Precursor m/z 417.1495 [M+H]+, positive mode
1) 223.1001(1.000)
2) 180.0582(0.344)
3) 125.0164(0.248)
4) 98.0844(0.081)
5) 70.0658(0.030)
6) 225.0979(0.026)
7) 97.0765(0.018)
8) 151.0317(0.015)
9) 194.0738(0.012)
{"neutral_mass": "416.1415", "formula": "C21H22ClFN4O2", "smiles": "c1(F)ccc(OCc2noc(CN3CCN(Cc4cccc(Cl)c4)CC3)n2)cc1", "name": "1-[(3-chlorophenyl)methyl]-4-({3-[(4-fluorophenoxy)methyl]-1,2,4-oxadiazol-5-yl}methyl)piperazine", "instrument": "Bruker timsTOF Pro 2", "collision_energy": "40 eV", "ccs": "188.2"}
